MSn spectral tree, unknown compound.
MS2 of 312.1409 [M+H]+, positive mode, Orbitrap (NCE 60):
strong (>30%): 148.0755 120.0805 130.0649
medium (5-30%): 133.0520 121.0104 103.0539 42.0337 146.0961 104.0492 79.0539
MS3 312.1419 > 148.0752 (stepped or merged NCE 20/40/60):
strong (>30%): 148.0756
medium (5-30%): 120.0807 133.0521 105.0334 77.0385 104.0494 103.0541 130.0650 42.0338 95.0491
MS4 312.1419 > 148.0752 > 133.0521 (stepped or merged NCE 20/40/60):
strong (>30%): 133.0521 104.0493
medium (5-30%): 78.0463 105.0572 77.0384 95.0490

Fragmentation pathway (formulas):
C19H22NOS+ -(C10H12S)-> C9H10NO+ -(CH3)-> C8H7NO+
FORMULA: C19H21NOS
SMILES: CC1SC(c2ccccc2)N(c2ccc(C(C)C)cc2)C1=O
